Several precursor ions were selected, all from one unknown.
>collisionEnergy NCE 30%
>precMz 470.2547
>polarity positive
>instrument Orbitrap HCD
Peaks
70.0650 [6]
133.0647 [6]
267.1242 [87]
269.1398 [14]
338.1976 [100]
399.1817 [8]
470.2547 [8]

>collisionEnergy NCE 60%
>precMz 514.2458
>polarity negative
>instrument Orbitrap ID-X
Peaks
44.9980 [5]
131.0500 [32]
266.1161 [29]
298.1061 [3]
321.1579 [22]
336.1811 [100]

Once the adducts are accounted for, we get 469.2474 from 470.2547 as [M+H]+, 469.2476 from 514.2458 as [M+HCOO]-.
Molecular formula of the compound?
C28H31N5O2
Interpreted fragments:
from the [M+H]+ precursor, 399.1817 C24H23N4O2+, 338.1976 C19H24N5O+, 269.1398 C15H17N4O+, 267.1242 C15H15N4O+, 70.0650 C4H8N+
Which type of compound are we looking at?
Pyrrolopyrimidines
Q: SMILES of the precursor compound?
CC1(C)C(=O)N(C2CCc3c(O)cccc32)c2nc(Nc3cccc(CN4CCCC4)c3)ncc21
